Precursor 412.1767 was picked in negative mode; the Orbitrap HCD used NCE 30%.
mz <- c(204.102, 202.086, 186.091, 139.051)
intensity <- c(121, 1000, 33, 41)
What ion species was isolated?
[M-H]-
State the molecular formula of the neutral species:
C23H27NO6
Which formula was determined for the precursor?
C23H26NO6-
Report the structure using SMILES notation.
C1Oc2ccc(C(O)CCNC(=O)C3(c4ccccc4OC)CCOCC3)cc2O1
